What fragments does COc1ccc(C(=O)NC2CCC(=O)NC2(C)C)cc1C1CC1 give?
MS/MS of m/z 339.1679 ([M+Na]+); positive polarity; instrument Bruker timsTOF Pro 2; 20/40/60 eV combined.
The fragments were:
77.038 <392>; 81.069 <29>; 98.098 <127>; 105.034 <999>; 188.107 <106>; 215.118 <56>; 216.103 <161>; 233.125 <23>; 339.169 <798>
CCS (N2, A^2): 190.4
